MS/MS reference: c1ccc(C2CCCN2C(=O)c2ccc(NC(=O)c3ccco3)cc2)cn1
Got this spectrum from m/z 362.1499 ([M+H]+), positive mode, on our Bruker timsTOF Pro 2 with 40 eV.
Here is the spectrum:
[95.013   15 "C5H3O2+", 121.029   41, 132.081   2 "C9H10N+", 147.093   5 "C9H11N2+", 149.108   9 "C9H13N2+", 214.050   100 "C12H8NO3+", 344.140   8 "C21H18N3O2+", 362.150   3 "C21H20N3O3+"]
Collision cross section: 182.6
